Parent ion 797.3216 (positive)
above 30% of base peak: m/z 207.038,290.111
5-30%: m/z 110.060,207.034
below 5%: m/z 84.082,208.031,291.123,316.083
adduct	[2M+H]+
neutral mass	398.1554
formula	C21H20F2N4O2
smiles	Fc1cccc(F)c1-c1n[nH]cc1C(=O)N1CCC(Oc2ccc(C)cn2)CC1
instrument	Bruker timsTOF Pro 2
collision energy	60 eV
ccs	289.3
